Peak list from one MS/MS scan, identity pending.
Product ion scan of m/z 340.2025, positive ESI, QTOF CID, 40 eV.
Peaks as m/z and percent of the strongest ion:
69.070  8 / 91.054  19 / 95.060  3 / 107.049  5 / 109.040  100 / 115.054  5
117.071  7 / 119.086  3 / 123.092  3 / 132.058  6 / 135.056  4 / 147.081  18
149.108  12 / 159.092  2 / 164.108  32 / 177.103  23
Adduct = [M+H]+
Neutral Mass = 339.1947
Formula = C20H25N3O2
Groups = amide; methoxy; benzene ring; pyrazole
Name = 1-(1-cyclopropylethyl)-N-[1-(4-methoxyphenyl)cyclopropyl]-5-methyl-1H-pyrazole-3-carboxamide
Smiles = COc1ccc(C2(NC(=O)c3cc(C)n(C(C)C4CC4)n3)CC2)cc1
